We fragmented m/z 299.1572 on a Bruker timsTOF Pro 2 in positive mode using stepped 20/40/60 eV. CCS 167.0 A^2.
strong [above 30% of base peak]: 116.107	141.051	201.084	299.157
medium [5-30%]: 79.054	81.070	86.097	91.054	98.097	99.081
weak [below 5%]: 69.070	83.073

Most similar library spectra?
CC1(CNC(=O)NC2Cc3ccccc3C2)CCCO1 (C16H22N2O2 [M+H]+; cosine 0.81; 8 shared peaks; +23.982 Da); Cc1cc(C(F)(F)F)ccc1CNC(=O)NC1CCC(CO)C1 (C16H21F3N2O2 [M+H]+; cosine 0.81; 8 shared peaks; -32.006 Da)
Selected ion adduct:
[M+H]+
Possible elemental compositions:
C17H24ClFO (-0.2 ppm), C15H20F2N2O2 (+2.1 ppm), C14H25ClF2O2 (-4.0 ppm), C11H27N2O3PS (+6.5 ppm); 25 CHNOPSFCl formulas within 10 ppm
Q: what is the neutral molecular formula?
C15H20F2N2O2
Q: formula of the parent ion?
C15H21F2N2O2+
Fragment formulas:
201.084 C9H11F2N2O+; 141.051 C8H7F2+; 116.107 C6H14NO+; 99.081 C6H11O+; 98.097 C6H12N+; 91.054 C7H7+; 86.097 C5H12N+; 81.070 C6H9+
Annotated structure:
CC1(C)OCCC1NC(=O)NCc1ccc(C(F)F)cc1
